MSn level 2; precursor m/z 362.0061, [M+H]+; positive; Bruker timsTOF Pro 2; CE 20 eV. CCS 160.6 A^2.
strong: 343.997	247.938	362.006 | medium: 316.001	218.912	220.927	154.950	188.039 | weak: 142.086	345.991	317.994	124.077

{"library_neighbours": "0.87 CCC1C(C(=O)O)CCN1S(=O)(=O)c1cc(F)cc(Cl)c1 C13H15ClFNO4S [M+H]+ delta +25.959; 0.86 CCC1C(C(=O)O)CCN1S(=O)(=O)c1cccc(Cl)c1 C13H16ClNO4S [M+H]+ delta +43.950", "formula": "C13H16BrNO4S", "fragments": "343.997 C13H15BrNO3S+, 316.001 C12H15BrNO2S+, 247.938 C7H7BrNO2S+", "neutral_losses": "H2O (water) to 343.997, CH2O2 (formic acid (or H2O + CO)) to 316.001", "rdbe": "6", "groups": "carboxylic acid; sulfonamide; benzene ring; pyrrolidine; aryl bromide", "smiles": "CCC1C(C(=O)O)CCN1S(=O)(=O)c1ccccc1Br"}
